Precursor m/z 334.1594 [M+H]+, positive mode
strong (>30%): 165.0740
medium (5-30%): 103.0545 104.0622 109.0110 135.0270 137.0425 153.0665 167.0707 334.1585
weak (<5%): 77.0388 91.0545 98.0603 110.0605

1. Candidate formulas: C9H25ClFN7OS (+2.2 ppm), C17H23N3O2S (+3.1 ppm), C11H26Cl2FN5O (+6.8 ppm); 46 CHNOPSFCl formulas within 10 ppm
2. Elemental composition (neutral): C17H23N3O2S
3. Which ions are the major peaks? 165.0740 C10H13S+, 137.0425 C8H9S+, 135.0270 C8H7S+
4. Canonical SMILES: CCSc1ccc(C(C)NC(=O)NCc2c(C)noc2C)cc1
5. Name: 3-[(3,5-dimethyl-1,2-oxazol-4-yl)methyl]-1-{1-[4-(ethylsulfanyl)phenyl]ethyl}urea
6. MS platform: Bruker timsTOF Pro 2
7. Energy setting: stepped 20/40/60 eV
8. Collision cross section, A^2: 171.3
